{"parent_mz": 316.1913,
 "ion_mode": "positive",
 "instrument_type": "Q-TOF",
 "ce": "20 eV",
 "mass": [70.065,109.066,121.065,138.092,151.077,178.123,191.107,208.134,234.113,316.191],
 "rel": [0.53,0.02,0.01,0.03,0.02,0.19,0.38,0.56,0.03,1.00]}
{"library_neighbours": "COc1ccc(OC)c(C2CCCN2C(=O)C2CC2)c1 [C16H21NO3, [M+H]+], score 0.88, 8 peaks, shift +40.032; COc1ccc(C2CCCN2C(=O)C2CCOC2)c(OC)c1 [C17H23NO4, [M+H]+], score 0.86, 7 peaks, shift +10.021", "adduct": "[M+H]+", "candidate_formulas": "C19H25NO3 (+1.8 ppm), C17H27F2NS (+2.5 ppm), C13H26N5O2P (+5.1 ppm), C14H25F4NO2 (+6.0 ppm), C16H29NO3S (-8.9 ppm); 18 CHNOPSFCl formulas within 10 ppm", "formula": "C19H25NO3", "fragments": "208.134 C12H18NO2+, 191.107 C12H15O2+, 178.123 C11H16NO+, 70.065 C4H8N+", "diagnostic_ions": "70.065 = pyrrolinium (proline/pyrrolidine immonium)", "name": "2-(cyclopent-2-en-1-yl)-1-[2-(2,5-dimethoxyphenyl)pyrrolidin-1-yl]ethan-1-one", "smiles": "C1=CC(CC(=O)N2CCCC2c2cc(OC)ccc2OC)CC1"}
